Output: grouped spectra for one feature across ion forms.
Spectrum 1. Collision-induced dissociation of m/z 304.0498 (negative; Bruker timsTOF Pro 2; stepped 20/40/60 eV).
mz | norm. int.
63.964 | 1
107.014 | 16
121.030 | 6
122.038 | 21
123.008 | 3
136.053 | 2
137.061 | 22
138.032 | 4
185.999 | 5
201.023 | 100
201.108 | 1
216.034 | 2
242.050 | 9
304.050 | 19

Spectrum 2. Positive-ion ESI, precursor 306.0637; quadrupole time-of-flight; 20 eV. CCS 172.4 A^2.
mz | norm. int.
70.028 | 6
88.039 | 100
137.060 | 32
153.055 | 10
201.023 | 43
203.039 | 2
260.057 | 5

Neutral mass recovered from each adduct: 305.0571 from 304.0498 as [M-H]-; 305.0564 from 306.0637 as [M+H]+.
Formula: C11H15NO7S
Fragments: from the [M+H]+ precursor, 260.057 C10H14NO5S+; 201.023 C8H9O4S+; 137.060 C8H9O2+; 88.039 C3H6NO2+; 70.028 C3H4NO+
Smiles: COc1ccc(S(=O)(=O)NC(CO)C(=O)O)cc1OC
Name: 2-(3,4-dimethoxybenzenesulfonamido)-3-hydroxypropanoic acid
